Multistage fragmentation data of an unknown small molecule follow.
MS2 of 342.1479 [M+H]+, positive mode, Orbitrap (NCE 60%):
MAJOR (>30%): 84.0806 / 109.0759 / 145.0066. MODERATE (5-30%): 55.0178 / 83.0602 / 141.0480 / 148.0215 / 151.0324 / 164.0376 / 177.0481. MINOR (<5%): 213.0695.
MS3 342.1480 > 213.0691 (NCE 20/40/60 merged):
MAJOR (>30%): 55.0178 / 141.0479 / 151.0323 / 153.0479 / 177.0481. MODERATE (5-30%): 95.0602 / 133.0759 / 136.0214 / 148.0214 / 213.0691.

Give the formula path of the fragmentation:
C15H24N3O4S+ -(C6H11NO2)-> C9H13N2O2S+
Which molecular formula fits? C15H23N3O4S. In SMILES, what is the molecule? Cn1cc(S(=O)(=O)N2CCCCC2C(=O)O)c(C2CCCC2)n1.
